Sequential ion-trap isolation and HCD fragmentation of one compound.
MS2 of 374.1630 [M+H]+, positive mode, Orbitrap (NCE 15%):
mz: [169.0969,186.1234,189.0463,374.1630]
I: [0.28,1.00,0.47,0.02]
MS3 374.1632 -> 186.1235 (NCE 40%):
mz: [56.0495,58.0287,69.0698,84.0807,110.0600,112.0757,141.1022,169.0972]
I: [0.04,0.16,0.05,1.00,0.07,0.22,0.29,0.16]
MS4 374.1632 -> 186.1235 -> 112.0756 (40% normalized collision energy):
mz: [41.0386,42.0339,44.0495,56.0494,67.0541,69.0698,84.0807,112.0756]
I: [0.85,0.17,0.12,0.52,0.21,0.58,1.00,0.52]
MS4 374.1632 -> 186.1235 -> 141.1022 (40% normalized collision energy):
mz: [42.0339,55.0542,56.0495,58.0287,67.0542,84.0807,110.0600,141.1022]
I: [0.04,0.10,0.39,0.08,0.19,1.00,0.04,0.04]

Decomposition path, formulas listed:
C20H25ClN3O2+ -(C12H9Cl)-> C8H16N3O2+ -(C2H6N2O)-> C6H10NO+
C20H25ClN3O2+ -(C12H9Cl)-> C8H16N3O2+ -(CH3NO)-> C7H13N2O+
FORMULA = C20H24ClN3O2
SMILES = CNC(=O)C1CCCN(C(=O)NC(C)c2ccc(Cl)c3ccccc23)C1
